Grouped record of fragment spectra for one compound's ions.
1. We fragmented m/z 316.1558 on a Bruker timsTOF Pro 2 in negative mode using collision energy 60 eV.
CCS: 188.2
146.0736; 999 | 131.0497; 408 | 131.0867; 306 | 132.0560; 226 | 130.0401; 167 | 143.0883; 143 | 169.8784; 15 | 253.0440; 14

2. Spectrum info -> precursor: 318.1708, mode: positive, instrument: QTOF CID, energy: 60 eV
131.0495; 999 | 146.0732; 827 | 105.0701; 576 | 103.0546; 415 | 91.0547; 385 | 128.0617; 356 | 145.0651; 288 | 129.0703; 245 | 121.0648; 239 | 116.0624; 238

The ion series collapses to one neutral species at 317.1631 from 316.1558 as [M-H]-, 317.1635 from 318.1708 as [M+H]+.
- Empirical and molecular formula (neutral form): C18H23NO4
- Peak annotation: from the [M-H]- precursor, 146.0736 C10H10O-; 143.0883 C11H11-; 132.0560 C9H8O-; 131.0867 C10H11-; 131.0497 C9H7O-
- Name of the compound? 1-[1-(3-methoxy-4-methylphenyl)cyclopropanecarbonyl]piperidine-3-carboxylic acid
- Give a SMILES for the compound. COc1cc(C2(C(=O)N3CCCC(C(=O)O)C3)CC2)ccc1C
